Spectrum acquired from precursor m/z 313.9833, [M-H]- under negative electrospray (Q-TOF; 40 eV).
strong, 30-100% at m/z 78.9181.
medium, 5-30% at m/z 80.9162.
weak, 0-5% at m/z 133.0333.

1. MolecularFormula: C12H11BrFNO3
2. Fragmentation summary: 78.9181 Br-
3. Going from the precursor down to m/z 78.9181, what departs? C12H10FNO3
4. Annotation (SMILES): O=C(O)CN(C(=O)c1cc(F)ccc1Br)C1CC1
5. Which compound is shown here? 2-[1-(2-bromo-5-fluorophenyl)-N-cyclopropylformamido]acetic acid
